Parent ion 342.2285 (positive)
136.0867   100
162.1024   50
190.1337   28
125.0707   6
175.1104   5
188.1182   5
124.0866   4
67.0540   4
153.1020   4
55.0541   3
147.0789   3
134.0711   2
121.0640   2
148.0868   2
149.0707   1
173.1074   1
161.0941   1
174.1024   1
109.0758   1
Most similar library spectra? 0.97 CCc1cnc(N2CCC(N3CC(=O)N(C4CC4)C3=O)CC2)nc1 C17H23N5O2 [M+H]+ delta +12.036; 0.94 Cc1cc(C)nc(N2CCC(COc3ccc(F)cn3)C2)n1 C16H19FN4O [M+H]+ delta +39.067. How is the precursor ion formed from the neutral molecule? [M+H]+. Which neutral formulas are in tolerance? C19H27N5O (-1.0 ppm), C16H33F2NO2S (+3.6 ppm), C16H28FN5O2 (-4.3 ppm); 9 CHNOPSFCl formulas within 5 ppm. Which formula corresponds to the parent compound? C19H27N5O. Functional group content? pyrrolidine; pyrimidine. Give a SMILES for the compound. CCc1cnc(N2CCC(COc3ccc(C(C)(C)C)nn3)C2)nc1. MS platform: Orbitrap ID-X. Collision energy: NCE 60%.
